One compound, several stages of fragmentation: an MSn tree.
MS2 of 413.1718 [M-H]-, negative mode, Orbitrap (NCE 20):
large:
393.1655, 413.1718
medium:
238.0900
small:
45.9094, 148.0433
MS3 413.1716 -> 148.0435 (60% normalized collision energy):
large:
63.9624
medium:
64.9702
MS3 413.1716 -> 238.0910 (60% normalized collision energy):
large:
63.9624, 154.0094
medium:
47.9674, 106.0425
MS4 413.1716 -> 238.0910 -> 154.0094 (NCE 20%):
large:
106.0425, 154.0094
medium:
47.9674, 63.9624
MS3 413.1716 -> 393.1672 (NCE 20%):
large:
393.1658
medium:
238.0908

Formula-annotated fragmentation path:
C20H27F2N2O3S- -(C15H17F2NO)-> C5H10NO2S-
C20H27F2N2O3S- -(C8H11F2NO)-> C12H16NO2S- -(C5H10N)-> C7H6O2S-
C20H27F2N2O3S- -(FH)-> C20H26FN2O3S-
Formula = C20H28F2N2O3S
Smiles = Cc1ccc(S(=O)(=O)N2CCCCC2)cc1C(=O)NCC1CCC(F)(F)CC1
